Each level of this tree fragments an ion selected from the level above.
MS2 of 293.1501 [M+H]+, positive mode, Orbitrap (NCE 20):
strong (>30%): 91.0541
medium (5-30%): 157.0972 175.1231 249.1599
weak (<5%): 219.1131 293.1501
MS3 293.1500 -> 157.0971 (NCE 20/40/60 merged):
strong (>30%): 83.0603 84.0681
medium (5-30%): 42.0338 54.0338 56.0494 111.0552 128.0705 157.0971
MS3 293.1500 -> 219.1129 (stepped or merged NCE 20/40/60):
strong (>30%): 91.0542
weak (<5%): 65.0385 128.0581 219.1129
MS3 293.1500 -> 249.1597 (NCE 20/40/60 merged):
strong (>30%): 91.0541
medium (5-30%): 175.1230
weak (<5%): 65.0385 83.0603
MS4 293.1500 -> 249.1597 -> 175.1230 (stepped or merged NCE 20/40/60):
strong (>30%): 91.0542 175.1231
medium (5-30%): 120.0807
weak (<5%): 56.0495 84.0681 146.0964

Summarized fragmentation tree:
C15H21N2O4+ -(C8H8O2)-> C7H13N2O2+
C15H21N2O4+ -(C3H6O2)-> C12H15N2O2+
C15H21N2O4+ -(CO2)-> C14H21N2O2+ -(C3H6O2)-> C11H15N2+
Suggest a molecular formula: C15H20N2O4
Output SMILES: CCOC(=O)C1CNCCN1C(=O)OCc1ccccc1
What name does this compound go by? 1-Benzyl 2-ethyl piperazine-1,2-dicarboxylate
